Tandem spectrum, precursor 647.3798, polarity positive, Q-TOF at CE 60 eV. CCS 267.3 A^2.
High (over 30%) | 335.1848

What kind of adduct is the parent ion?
[2M+Na]+
Q: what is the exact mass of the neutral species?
312.1950
Determine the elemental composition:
C18H24N4O
Top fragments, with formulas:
335.1848 C18H24N4NaO+
